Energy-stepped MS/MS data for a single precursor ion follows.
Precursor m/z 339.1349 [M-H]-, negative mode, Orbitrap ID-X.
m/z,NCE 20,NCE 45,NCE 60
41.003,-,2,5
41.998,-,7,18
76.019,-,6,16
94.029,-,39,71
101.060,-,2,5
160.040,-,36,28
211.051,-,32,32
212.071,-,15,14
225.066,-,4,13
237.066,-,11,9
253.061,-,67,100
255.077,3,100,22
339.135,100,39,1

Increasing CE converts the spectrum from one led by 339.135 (C19H19N2O4-) to one led by 253.061 (C14H9N2O3-).
1. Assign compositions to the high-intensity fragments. 255.077 C14H11N2O3-; 253.061 C14H9N2O3-; 237.066 C14H9N2O2-; 225.066 C13H9N2O2-; 211.051 C12H7N2O2-; 160.040 C9H6NO2-; 94.029 C5H4NO-; 76.019 C5H2N-
2. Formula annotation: C19H20N2O4
3. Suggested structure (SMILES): CC(=O)c1cccc(NC(=O)c2ccc(OC3CCOCC3)nc2)c1
